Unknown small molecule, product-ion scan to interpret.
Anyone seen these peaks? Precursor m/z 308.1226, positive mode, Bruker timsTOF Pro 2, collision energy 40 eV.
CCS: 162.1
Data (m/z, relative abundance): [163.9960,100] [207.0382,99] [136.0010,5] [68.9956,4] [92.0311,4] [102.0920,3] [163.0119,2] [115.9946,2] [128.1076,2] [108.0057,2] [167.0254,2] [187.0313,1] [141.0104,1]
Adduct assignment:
[M+H]+
What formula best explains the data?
C12H16F3N3O3
Report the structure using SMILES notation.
C1(C)COCCN1CCNC(=O)c1conc1C(F)(F)F
